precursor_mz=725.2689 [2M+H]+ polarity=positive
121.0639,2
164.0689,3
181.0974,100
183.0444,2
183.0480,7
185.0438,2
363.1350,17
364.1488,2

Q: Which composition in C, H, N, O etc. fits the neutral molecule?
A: C18H22N2O4S
Q: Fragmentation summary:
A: 183.0480 C9H11O2S+; 181.0974 C9H13N2O2+
Q: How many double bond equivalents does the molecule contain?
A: 9
Q: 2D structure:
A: C1(c2nc(C(=O)NC(C)c3ccc(S(C)(=O)=O)cc3)co2)CCCC1
Q: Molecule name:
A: 2-cyclopentyl-N-[1-(4-methanesulfonylphenyl)ethyl]-1,3-oxazole-4-carboxamide
Q: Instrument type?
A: Bruker timsTOF Pro 2
Q: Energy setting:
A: 40 eV
Q: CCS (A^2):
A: 251.5
